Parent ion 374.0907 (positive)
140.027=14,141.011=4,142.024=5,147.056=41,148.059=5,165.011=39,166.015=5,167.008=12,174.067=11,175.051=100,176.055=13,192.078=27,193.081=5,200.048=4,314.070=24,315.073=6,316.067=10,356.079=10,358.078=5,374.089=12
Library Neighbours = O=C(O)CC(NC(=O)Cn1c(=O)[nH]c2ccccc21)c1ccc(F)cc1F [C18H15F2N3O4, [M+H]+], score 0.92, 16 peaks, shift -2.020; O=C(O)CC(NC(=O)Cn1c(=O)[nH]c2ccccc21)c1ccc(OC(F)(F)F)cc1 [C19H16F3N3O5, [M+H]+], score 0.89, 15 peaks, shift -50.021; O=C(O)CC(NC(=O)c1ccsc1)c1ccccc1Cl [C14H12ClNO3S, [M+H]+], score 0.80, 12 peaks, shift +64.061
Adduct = [M+H]+
Neutral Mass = 373.0829
Candidate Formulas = C14H17FN3O6P (-1.3 ppm), C18H16ClN3O4 (+1.3 ppm), C11H18F3N5O2S2 (-5.3 ppm), C17H11N9S (-6.4 ppm), C14H12FN9OS (-9.5 ppm); 137 CHNOPSFCl formulas within 10 ppm
Formula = C18H16ClN3O4
Fragments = 356.079 C18H15ClN3O3+, 314.070 C16H13ClN3O2+, 174.067 C9H8N3O+, 165.011 C9H6ClO+, 140.027 C7H7ClN+
Groups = carboxylic acid, amide, benzene ring, imidazole, aryl chloride
Smiles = O=C(Cn1c(=O)[nH]c2ccccc21)NC(CC(=O)O)c1cccc(Cl)c1
Instrument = Bruker timsTOF Pro 2
Collision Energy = 20 eV
Ccs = 188.6
